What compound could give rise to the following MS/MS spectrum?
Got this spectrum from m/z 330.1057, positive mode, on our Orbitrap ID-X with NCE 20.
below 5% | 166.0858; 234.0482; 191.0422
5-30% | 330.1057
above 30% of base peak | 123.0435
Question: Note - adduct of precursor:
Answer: [M+H]+
Question: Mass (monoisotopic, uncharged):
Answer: 329.0987
Question: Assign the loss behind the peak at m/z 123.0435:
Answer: C7H8F3N3O
Question: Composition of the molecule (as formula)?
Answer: C14H14F3N3O3
Question: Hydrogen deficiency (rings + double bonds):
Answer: 8
Question: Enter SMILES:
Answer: c1cc(C(F)(F)F)nn(CCNC(=O)c2cc(C)oc2C)c1=O
